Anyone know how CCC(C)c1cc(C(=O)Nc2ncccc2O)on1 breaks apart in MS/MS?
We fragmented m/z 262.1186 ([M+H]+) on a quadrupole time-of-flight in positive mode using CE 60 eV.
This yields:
low, below 5%: 66.034 [C4H4N+] / 78.034 [C5H4N+] / 82.029 / 105.045 [C6H5N2+] / 161.035
mid, 5-30%: 93.045 [C5H5N2+] / 121.040 [C6H5N2O+] / 137.035 [C6H5N2O2+]
high, above 30% of base peak: 94.029 [C5H4NO+] / 111.056 [C5H7N2O+]
Collision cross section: 165.5
